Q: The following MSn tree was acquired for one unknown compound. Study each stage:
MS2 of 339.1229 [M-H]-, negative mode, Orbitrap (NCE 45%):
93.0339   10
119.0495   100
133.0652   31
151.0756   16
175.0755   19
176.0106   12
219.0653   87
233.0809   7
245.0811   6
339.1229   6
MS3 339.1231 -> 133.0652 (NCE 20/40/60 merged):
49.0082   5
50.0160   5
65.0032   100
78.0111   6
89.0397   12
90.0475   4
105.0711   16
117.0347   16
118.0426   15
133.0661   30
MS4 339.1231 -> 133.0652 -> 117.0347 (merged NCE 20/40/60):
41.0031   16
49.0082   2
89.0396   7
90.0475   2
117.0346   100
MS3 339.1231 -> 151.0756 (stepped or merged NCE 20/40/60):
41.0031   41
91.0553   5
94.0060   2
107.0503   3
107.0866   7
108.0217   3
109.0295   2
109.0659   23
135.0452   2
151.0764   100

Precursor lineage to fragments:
C20H19O5- -(C11H10O4)-> C9H9O- -(CH4)-> C8H5O-
C20H19O5- -(C11H8O3)-> C9H11O2-
{"formula": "C20H20O5", "class": "Phenylpropanoids and polyketides > Flavonoids", "np_class": "Shikimates and Phenylpropanoids / Flavonoids / Flavanones", "name": "8-Prenylnaringenin", "smiles": "CC(C)=CCc1c(O)cc(O)c2c1OC(c1ccc(O)cc1)CC2=O", "reported_from": "Humulus lupulus, Sophora tomentosa, Sophora flavescens, Sophora alopecuroides, among others"}
